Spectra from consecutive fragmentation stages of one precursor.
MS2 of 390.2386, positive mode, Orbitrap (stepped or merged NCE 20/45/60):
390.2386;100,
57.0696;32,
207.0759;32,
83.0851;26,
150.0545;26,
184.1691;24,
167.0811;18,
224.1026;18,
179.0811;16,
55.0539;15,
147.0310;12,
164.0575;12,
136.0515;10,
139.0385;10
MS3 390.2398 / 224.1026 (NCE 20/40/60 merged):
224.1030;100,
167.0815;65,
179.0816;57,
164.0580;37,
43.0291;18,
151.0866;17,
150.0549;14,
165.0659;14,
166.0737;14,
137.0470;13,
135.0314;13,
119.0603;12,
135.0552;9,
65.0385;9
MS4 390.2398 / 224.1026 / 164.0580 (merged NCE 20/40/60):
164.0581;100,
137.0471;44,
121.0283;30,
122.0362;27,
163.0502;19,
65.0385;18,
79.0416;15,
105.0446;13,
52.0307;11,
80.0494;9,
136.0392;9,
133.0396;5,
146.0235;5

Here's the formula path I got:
C21H32N3O4+, minus C11H18O gives C10H14N3O3+, minus C2H6NO gives C8H8N2O2+
Selected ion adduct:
[M+H]+
What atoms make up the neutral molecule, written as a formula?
C21H31N3O4
Any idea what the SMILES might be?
COc1cc(C=NNC(=O)C2CCC(C(C)(C)C)CC2)ccc1OCC(N)=O
